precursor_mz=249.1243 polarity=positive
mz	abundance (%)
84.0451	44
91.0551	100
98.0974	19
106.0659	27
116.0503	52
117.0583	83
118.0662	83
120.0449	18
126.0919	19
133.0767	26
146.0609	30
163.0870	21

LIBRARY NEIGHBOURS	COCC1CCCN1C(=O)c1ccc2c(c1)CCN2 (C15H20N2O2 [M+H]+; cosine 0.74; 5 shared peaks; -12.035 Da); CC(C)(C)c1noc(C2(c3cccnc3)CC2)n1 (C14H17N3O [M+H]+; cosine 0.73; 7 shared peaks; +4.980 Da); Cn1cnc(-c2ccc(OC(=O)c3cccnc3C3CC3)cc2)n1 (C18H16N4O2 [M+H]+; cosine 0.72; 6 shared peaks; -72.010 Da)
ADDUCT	[M+H]+
FORMULA	C13H16N2O3
RDBE	7
SMILES	CC(C)N(C(=O)c1ccnc(C(=O)O)c1)C1CC1
INSTRUMENT	Bruker timsTOF Pro 2
COLLISION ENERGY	40 eV
CCS	159.3
